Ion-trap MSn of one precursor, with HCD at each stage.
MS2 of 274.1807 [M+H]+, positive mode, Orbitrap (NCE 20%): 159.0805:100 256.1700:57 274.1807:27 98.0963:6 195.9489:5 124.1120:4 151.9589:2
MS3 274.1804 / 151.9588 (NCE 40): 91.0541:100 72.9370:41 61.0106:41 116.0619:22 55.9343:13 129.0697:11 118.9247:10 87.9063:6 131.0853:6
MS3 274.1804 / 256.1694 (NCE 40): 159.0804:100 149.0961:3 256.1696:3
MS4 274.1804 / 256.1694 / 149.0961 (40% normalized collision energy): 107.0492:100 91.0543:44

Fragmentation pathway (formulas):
C17H24NO2+, minus H2O gives C17H22NO+
1. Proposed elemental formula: C17H23NO2
2. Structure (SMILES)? CC1(O)CCCN(C(=O)c2ccc3c(c2)CCCC3)C1
